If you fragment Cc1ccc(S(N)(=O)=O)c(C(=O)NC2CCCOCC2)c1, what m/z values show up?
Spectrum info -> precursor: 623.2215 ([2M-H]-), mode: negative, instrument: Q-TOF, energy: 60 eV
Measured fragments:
-----
> 79.9819 112 "H2NO2S-"
> 170.0274 114 "C7H8NO2S-"
> 213.0321 21
> 247.1439 70
> 311.1071 999 "C14H19N2O4S-"
-----
CCS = 241.1
